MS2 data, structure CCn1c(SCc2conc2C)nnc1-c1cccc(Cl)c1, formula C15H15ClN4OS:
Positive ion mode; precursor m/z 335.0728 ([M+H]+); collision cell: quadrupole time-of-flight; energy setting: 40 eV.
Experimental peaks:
Major: 212.005 / 238.020 / 240.036
Moderate: 68.050 / 241.034
CCS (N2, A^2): 178.2
